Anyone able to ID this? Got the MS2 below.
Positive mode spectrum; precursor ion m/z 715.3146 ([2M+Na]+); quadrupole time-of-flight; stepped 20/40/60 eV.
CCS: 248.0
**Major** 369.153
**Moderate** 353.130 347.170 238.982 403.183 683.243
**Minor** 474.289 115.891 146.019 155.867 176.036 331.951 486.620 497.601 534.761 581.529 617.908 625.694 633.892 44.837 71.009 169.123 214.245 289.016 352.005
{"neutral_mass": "346.1641", "precursor_ion": "C34H44N8NaO8+", "fragments": "369.153 C17H22N4NaO4+", "formula": "C17H22N4O4", "rdbe": "9", "groups": "amide; morpholine", "smiles": "Cc1cc(CCC(=O)N2CC(C)OC(c3nc(C4CC4)no3)C2)no1"}
